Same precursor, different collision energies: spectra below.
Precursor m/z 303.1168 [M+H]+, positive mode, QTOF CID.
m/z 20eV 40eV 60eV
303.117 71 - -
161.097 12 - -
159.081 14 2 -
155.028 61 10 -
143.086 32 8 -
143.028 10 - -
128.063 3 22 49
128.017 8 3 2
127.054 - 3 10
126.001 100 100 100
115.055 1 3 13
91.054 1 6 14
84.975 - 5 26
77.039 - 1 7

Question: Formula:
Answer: C16H18N2O2S
Question: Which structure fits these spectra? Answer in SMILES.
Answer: Cc1nscc1C(=O)NCC1CCOC1c1ccccc1
